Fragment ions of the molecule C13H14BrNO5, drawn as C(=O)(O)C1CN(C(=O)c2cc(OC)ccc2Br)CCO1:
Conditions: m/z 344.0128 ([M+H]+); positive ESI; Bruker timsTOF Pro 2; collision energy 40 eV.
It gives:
strong (>30%): 184.960 [C7H6BrO+] 212.955 [C8H6BrO2+]
medium (5-30%): 78.047 [C6H6+] 154.950 [C6H4Br+] 169.937 [C6H3BrO+]
weak (<5%): 124.052
Ion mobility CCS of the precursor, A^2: 162.0
